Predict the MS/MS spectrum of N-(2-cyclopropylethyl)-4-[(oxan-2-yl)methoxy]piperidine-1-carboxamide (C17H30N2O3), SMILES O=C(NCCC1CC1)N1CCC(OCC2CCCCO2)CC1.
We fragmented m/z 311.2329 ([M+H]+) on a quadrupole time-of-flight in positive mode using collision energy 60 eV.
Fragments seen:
mz:67.054 ab:41; mz:77.039 ab:86; mz:79.054 ab:356; mz:81.070 ab:533; mz:82.029 ab:43; mz:82.066 ab:101; mz:84.081 ab:1000; mz:99.080 ab:75; mz:110.061 ab:132
